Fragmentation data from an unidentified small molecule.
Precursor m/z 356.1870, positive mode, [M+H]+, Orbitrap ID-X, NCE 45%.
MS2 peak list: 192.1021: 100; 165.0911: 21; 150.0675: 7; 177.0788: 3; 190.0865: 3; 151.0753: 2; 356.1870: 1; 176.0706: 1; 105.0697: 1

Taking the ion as [M+H]+, the neutral mass is 356.1870 - 1.0073 = 355.1797 Da.
Filtering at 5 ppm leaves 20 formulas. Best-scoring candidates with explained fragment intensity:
C18H26FNO5 +0.6 ppm, 100%
C14H25N7O2S +1.9 ppm, 100%
C21H25NO4 +3.8 ppm, 100%
Coverage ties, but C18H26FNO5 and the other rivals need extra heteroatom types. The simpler C21H25NO4 is right (+3.8 ppm; RDBE 10).
Which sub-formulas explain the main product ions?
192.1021 C11H14NO2+, loss of C10H12O2
177.0788 C10H11NO2+, loss of C11H15O2
165.0911 C10H13O2+, loss of C11H13NO2
150.0675 C9H10O2+, loss of C12H16NO2
The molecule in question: Rotundine (C21H25NO4), SMILES COc1cc2c(cc1OC)C1Cc3ccc(OC)c(OC)c3CN1CC2.
